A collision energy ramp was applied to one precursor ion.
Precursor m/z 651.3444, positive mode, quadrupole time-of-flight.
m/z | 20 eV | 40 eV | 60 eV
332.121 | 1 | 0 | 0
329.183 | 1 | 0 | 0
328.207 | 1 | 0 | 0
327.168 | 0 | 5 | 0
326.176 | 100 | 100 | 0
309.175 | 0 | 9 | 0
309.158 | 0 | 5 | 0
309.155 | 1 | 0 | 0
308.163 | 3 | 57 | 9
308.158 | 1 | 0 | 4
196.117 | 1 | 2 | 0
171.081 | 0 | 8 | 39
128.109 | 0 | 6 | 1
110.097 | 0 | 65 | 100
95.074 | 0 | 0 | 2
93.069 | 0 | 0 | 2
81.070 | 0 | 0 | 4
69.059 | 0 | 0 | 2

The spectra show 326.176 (C20H24NO3+) as the strongest signal at low energy, with 110.097 (C7H12N+) taking its place at high energy.
Adduct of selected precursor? [2M+H]+
Key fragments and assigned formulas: 326.176 C20H24NO3+, 308.163 C20H22NO2+, 171.081 C12H11O+, 110.097 C7H12N+
Write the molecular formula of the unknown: C20H23NO3
2D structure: COc1ccc2cccc(CC(=O)N3CCC(O)(C4CC4)C3)c2c1
